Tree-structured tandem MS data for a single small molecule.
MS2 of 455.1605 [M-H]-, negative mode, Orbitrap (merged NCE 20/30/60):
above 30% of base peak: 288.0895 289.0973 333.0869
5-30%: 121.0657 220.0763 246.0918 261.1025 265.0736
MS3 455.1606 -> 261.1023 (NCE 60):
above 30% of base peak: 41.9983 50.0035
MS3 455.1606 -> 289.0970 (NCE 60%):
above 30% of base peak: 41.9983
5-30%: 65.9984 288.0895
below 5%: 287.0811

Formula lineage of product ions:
C27H23N2O5- -(C10H10O4)-> C17H13N2O-
C27H23N2O5- -(C9H10O3)-> C18H13N2O2-
formula: C27H24N2O5
smiles: Cc1noc(-c2ccc(-c3ccc(CC(=O)O)cc3)cc2)c1NC(=O)OC(C)c1ccccc1
